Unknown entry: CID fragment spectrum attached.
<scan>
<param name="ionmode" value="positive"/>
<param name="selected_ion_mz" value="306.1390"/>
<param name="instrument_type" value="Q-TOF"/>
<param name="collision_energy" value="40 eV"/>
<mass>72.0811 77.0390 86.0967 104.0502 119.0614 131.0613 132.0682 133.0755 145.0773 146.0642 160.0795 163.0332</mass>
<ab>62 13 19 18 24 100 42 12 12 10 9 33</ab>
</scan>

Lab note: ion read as [M+H]+, so M = 306.1390 - 1.0073 = 305.1317 Da.
The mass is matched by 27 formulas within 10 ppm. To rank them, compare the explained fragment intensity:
C14H19N5OS +2.3 ppm, 100%
C16H20ClN3O +7.3 ppm, 95%
C9H14F3N9 -2.3 ppm, 91%
Annotation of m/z 146.0642 as C6H12NOS+ requires C14H19N5OS; C16H20ClN3O cannot supply it.
Since C14H19N5OS explains more fragment intensity than any rival, it was chosen (+2.3 ppm, RDBE 8).
Proposed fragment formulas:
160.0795 C7H14NOS+, loss of C7H6N4
146.0642 C6H12NOS+, loss of C8H8N4
86.0967 C5H12N+, loss of C9H8N4OS
77.0390 C6H5+, loss of C8H15N5OS; phenyl
72.0811 C4H10N+, loss of C10H10N4OS
Which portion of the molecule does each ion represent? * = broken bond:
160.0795 *CSC(C)C(=O)NCCC
146.0642 *SC(C)C(=O)NCCC
77.0390 *c1ccccc1
Formula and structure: C14H19N5OS; CCCNC(=O)C(C)SCc1nnnn1-c1ccccc1
